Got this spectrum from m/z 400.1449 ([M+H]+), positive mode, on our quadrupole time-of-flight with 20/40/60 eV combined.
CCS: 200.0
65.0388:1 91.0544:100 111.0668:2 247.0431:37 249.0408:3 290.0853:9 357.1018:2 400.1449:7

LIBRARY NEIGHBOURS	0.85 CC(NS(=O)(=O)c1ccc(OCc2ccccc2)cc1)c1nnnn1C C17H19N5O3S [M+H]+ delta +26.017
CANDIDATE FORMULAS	C19H21N5O3S (+2.8 ppm), C11H26ClN9OS2 (-3.5 ppm), C19H21F4N3S (-4.0 ppm), C11H26ClF3N5O3P (-9.4 ppm); 133 CHNOPSFCl formulas within 10 ppm
FORMULA	C19H21N5O3S
FRAGMENTS	290.0853 C15H16NO3S+, 247.0431 C13H11O3S+, 91.0544 C7H7+
DIAGNOSTIC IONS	91.0544 = benzyl/tropylium
SMILES	CC(NS(=O)(=O)c1ccc(OCc2ccccc2)cc1)c1nnnn1C1CC1
